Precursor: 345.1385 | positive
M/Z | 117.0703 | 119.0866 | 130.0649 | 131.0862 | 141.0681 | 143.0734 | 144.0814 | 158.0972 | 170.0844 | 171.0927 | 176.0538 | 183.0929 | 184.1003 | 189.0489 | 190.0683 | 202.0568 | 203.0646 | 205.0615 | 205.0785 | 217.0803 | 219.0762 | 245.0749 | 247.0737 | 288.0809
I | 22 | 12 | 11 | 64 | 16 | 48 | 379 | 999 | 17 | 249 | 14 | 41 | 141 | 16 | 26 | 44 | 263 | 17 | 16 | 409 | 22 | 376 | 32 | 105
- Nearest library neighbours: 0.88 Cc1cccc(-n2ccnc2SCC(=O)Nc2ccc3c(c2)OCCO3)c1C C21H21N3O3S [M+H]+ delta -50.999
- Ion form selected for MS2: [M+H]+
- Computed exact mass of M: 344.1307
- Formulas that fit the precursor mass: C17H17F5N2 (+0.1 ppm), C18H26Cl2O2 (+0.7 ppm), C17H20N4O2S (+1.5 ppm), C16H22ClFN2O3 (+2.7 ppm), C16H25ClN2O2S (-3.8 ppm); 73 CHNOPSFCl formulas within 10 ppm
- Determine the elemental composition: C17H20N4O2S
- Identify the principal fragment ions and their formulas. 288.0809 C14H14N3O2S+; 245.0749 C13H13N2OS+; 217.0803 C12H13N2S+; 203.0646 C11H11N2S+; 171.0927 C11H11N2+
- Annotated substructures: amide, imide, urea, thioether, benzene ring, imidazole
- Structure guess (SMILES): Cc1ccc(-n2ccnc2SCC(=O)NC(=O)NC2CC2)c(C)c1
- Instrument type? Bruker timsTOF Pro 2
- Energy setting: 40 eV
- CCS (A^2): 184.5
